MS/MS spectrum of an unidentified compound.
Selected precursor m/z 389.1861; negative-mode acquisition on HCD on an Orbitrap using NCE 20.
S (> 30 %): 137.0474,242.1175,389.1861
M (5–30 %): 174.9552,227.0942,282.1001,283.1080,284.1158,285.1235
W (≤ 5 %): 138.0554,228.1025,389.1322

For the [M-H]- case the neutral comes to 389.1861 + 1.0073 = 390.1934 Da.
At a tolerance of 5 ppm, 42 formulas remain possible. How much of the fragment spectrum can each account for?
C18H27N6O2P +0.2 ppm, 97%
C19H27ClN6O -0.3 ppm, 97%
C24H26N2O3 -2.5 ppm, 97%
Result: C24H26N2O3 (-2.5 ppm, RDBE 13). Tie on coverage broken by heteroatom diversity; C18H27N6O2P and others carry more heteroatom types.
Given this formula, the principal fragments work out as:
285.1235 C16H17N2O3-, loss of C8H8
282.1001 C16H14N2O3-, loss of C8H11
242.1175 C15H16NO2-, loss of C9H9NO
227.0942 C14H13NO2-, loss of C10H12NO
137.0474 C7H7NO2-, loss of C17H18NO
Product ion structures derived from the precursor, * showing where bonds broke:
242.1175 *Cn1cc(OCc2ccc(C)cc2)c(=O)cc1C
227.0942 *n1cc(OCc2ccc(C)cc2)c(=O)cc1C
Identified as Cc1ccc(COc2cn(CC(=O)NCCc3ccccc3)c(C)cc2=O)cc1 (molecular formula C24H26N2O3).
